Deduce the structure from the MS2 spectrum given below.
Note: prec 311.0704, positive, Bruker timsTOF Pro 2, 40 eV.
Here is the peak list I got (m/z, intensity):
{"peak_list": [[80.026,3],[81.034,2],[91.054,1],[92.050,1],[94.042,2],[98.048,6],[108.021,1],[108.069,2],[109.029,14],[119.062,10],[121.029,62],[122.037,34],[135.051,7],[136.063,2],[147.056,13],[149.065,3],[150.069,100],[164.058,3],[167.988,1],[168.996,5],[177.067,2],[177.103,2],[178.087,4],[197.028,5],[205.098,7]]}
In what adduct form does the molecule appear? [M+H]+. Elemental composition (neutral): C13H14N2O5S. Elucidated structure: Cc1nc(CS(=O)(=O)c2ccc3c(c2)OCCCO3)no1.
